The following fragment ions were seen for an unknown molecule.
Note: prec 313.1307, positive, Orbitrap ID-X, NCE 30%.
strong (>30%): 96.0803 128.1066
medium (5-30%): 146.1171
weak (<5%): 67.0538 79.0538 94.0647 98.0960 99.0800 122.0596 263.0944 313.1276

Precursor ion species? [M+H]+
Which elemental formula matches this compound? C15H21ClN2O3
Which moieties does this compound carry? alcohol, methoxy, urea, benzene ring, piperidine, aryl chloride
Tentative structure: COCC1(O)CCN(C(=O)Nc2ccc(Cl)cc2C)CC1
